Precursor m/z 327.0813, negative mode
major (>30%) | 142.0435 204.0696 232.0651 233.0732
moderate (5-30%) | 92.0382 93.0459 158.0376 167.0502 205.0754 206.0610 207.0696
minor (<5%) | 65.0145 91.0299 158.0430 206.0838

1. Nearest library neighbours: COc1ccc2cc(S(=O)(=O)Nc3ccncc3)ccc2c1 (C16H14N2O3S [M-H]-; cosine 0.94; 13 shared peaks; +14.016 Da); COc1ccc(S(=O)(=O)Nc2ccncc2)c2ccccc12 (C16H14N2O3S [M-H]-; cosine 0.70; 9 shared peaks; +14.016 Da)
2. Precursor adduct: [M-H]-
3. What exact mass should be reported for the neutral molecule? 328.0882
4. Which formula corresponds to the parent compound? C17H16N2O3S
5. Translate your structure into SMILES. CCOc1ccc2cc(S(=O)(=O)Nc3ccncc3)ccc2c1
6. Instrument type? Bruker timsTOF Pro 2
7. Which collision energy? 60 eV
8. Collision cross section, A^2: 182.4
